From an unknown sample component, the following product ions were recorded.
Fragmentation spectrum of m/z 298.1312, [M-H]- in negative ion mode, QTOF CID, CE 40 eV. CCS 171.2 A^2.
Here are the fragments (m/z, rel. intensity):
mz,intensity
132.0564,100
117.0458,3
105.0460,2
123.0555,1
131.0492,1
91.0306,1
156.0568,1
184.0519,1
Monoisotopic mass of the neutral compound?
299.1382
Q: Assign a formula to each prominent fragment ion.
132.0564 C7H6N3-
Interpret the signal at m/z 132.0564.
C7H6N3-
Determine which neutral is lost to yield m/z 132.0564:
C8H10N2O2
Proposed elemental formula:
C15H17N5O2
Substructures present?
nitrile; pyridine
SMILES:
Cc1cc(NCC2CCOC2c2nc(C)no2)c(C#N)cn1
